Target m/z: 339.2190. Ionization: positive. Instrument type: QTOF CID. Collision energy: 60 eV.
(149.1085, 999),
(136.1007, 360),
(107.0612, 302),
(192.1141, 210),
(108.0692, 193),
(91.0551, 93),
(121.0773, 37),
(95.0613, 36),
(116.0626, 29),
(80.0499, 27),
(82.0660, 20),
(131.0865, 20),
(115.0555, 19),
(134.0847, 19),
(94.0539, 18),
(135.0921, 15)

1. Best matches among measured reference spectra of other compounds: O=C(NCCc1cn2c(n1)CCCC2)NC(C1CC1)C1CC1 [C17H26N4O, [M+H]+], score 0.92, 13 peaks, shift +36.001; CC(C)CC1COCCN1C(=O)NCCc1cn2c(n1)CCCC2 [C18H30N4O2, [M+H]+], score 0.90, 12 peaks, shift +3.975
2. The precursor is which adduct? [M+H]+
3. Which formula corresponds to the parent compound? C20H26N4O
4. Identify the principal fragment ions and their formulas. 149.1085 C9H13N2+, 136.1007 C8H12N2+, 107.0612 C6H7N2+
5. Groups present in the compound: urea, benzene ring, imidazole
6. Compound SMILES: O=C(NCCc1cn2c(n1)CCCC2)NCC1CC1c1ccccc1
